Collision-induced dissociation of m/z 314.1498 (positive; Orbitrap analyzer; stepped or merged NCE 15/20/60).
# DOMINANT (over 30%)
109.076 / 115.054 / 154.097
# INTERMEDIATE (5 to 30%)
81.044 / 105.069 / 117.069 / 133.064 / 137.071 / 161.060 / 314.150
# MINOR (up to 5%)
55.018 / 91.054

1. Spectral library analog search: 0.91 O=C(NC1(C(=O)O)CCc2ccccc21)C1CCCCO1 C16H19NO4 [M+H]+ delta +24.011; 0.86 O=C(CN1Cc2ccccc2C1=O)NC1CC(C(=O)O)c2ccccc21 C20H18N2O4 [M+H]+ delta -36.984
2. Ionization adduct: [M+H]+
3. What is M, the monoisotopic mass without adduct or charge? 313.1426
4. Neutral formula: C17H19N3O3
5. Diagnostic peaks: 91.054 = benzyl/tropylium
6. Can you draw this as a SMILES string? CCn1ccc(CC(=O)NC2CC(C(=O)O)c3ccccc32)n1
